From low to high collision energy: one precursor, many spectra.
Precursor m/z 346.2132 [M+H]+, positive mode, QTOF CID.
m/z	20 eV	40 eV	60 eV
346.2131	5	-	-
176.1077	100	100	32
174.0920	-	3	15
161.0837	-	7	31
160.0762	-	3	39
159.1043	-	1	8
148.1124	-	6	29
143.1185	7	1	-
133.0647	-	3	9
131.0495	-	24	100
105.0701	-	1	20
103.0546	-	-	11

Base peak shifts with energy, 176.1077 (C11H14NO+) first, then 131.0495 (C9H7O+) at the top of the ramp.
Fragments: 176.1077 C11H14NO+, 174.0920 C11H12NO+, 161.0837 C10H11NO+, 160.0762 C10H10NO+, 148.1124 C10H14N+, 131.0495 C9H7O+, 105.0701 C8H9+, 103.0546 C8H7+
Formula: C19H27N3O3
Smiles: C1C(NC(C)=O)CCCN1C(=O)C1(N(C)C)COc2ccccc2C1
